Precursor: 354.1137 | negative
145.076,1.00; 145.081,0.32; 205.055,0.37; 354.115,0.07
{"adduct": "[M-H]-", "formula": "C16H17N7OS", "fragments": "205.055 C9H9N4S-", "groups": "amide, thioether, benzene ring, pyrimidine", "smiles": "Cc1ccc(-n2nnnc2SC(C)C(=O)Nc2ncccn2)c(C)c1", "instrument": "Bruker timsTOF Pro 2", "collision_energy": "20 eV", "ccs": "182.3"}
